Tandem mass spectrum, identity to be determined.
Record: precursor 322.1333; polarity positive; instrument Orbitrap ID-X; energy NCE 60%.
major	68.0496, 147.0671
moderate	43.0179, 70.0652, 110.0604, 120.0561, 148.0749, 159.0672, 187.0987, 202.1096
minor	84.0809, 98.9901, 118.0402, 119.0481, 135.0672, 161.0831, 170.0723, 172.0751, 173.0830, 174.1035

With [M+H]+ as the ion type, we get M = 322.1333 - 1.0073 = 321.1260.
For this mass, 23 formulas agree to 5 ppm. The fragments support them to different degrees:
C14H19N5O2S +0.2 ppm, 100%
C12H13F2N9 -0.5 ppm, 85%
C11H20FN5O3S -3.3 ppm, 99%
C11H17F2N5O4 +3.6 ppm, 96%
C9H14F3N9O -4.1 ppm, 99%
C14H19N5O2S and C9H14F3N9O tie on the fragments. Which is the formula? C14H19N5O2S (+0.2 ppm, RDBE 8).
So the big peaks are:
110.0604 C6H8NO+, loss of C8H12N4OS
84.0809 C5H10N+, loss of C9H10N4O2S
70.0652 C4H8N+, loss of C10H12N4O2S
68.0496 C4H6N+, loss of C10H14N4O2S
Match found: C14H19N5O2S / Cc1nnsc1C(=O)N1CCN(Cc2c(C)noc2C)CC1
